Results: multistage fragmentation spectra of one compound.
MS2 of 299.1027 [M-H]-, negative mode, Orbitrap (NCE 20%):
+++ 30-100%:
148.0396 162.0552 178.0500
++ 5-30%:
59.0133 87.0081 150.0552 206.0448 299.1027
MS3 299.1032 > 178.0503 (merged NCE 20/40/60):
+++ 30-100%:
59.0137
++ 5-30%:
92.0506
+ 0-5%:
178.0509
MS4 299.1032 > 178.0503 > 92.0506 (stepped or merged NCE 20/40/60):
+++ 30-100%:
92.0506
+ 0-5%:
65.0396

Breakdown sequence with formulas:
C16H15N2O4- -(C7H7NO)-> C9H8NO3- -(C3H2O3)-> C6H6N-
Question: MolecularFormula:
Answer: C16H16N2O4
Question: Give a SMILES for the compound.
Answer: O=C(Nc1ccccc1)C(O)C(O)C(=O)Nc1ccccc1
